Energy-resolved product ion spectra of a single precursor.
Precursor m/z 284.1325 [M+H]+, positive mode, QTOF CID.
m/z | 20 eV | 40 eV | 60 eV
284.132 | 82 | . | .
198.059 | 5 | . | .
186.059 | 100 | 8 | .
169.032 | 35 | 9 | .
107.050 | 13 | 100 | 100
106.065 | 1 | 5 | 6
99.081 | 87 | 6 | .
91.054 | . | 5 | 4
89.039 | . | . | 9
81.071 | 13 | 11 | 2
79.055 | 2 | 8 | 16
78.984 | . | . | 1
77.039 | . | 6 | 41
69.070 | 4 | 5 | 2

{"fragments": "186.059 C8H12NO2S+; 169.032 C8H9O2S+; 99.081 C6H11O+; 81.071 C6H9+; 79.055 C6H7+; 77.039 C6H5+", "formula": "C14H21NO3S", "smiles": "C(NC1CCOCC1C)c1ccc(S(C)(=O)=O)cc1"}
